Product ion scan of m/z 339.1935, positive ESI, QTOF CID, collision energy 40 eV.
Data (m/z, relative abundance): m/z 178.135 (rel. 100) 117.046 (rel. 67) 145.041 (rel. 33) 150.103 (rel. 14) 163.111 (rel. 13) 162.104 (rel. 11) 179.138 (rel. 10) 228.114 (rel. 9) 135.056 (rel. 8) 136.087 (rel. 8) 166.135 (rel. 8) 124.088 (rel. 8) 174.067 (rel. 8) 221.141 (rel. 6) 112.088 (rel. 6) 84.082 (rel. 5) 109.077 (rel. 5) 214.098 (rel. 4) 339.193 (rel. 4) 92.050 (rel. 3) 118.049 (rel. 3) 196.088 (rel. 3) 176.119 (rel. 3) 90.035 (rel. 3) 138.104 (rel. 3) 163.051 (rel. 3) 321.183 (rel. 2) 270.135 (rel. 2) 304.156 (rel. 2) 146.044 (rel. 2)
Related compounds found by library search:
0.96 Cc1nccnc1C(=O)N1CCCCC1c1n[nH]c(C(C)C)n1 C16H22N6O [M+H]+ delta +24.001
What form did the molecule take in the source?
[M+H]+
Formulas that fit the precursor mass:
C18H22N6O (+2.1 ppm), C10H23F5N6O (+2.6 ppm), C16H32FO2PS (+5.2 ppm), C17H26N2O5 (+6.1 ppm), C13H28FN4O3P (-6.2 ppm); 35 CHNOPSFCl formulas within 10 ppm
Elemental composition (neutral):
C18H22N6O
Write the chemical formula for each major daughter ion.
178.135 C10H16N3+, 162.104 C9H12N3+, 150.103 C8H12N3+, 145.041 C8H5N2O+, 117.046 C7H5N2+
Structure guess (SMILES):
Cc1nc(C(=O)N2CCCCC2c2n[nH]c(C(C)C)n2)ccc1C#N
